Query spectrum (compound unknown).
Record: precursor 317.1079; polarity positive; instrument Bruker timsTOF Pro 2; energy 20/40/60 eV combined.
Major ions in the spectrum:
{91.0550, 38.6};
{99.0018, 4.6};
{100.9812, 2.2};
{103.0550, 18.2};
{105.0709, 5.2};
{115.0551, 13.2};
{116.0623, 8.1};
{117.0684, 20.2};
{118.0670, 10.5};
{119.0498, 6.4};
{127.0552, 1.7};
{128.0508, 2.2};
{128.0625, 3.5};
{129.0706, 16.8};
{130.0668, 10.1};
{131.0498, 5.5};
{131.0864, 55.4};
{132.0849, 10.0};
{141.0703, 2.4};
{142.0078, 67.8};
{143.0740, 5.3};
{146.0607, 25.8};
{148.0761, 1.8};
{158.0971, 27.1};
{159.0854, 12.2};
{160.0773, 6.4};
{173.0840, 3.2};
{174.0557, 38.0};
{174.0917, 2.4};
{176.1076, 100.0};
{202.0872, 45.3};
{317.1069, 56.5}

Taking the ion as [M+H]+, the neutral mass is 317.1079 - 1.0073 = 316.1006 Da.
Accurate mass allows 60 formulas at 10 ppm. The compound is C15H16N4O2S (+3.9 ppm, 10 rings plus double bonds).
Fragment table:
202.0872 C12H12NO2+, loss of C3H5N3S
176.1076 C11H14NO+, loss of C4H3N3OS
174.0557 C10H8NO2+, loss of C5H9N3S
158.0971 C11H12N+, loss of C4H5N3O2S
142.0078 C4H4N3OS+, loss of C11H13NO
131.0864 C10H11+, loss of C5H6N4O2S
91.0550 C7H7+, loss of C8H10N4O2S; benzyl/tropylium
Structure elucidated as Cc1nnc(NC(=O)N2CCC3(C2)OCc2ccccc23)s1; its formula is C15H16N4O2S.
